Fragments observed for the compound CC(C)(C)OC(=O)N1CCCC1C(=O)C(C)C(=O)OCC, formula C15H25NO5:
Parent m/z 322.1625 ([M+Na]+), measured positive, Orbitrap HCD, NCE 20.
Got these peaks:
176.0680: 10% <C8H11NNaO2+> | 222.1100: 47% <C10H17NNaO3+> | 266.1000: 100% <C11H17NNaO5+> | 322.1631: 17% <C15H25NNaO5+>
